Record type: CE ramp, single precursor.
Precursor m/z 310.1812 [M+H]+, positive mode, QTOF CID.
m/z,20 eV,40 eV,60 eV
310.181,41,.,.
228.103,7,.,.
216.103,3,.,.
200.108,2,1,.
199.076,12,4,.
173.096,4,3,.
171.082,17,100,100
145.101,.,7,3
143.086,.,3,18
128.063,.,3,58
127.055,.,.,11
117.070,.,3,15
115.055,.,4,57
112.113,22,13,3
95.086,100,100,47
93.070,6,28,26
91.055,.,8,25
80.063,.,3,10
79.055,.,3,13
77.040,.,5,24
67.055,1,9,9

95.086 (C7H11+) rules the low-energy spectrum, and 171.082 (C12H11O+) rules the high-energy one.
What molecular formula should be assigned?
C20H23NO2
Connectivity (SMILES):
O=C(Cc1coc2cc3c(cc12)CCC3)NC(C1CC1)C1CC1
